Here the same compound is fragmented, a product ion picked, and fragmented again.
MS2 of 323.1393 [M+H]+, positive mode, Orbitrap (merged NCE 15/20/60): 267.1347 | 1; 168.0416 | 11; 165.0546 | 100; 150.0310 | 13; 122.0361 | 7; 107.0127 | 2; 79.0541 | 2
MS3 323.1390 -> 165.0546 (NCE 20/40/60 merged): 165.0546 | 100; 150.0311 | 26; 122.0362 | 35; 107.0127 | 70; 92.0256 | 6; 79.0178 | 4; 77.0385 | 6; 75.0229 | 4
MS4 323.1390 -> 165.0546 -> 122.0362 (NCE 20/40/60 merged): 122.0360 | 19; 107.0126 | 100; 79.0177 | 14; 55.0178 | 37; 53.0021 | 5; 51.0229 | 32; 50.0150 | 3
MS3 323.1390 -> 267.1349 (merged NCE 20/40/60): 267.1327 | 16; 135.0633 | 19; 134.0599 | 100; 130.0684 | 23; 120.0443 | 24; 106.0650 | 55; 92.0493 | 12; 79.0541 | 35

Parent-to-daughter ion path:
C19H19N2O3+ -(C10H10N2)-> C9H9O3+ -(C2H3O)-> C7H6O2+
Which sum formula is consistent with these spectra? C19H18N2O3
Can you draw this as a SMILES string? COc1cccc(OC)c1C(=O)Nc1ccccc1-n1cccc1
Q: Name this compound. 2,6-dimethoxy-N-[2-(1H-pyrrol-1-yl)phenyl]benzamide
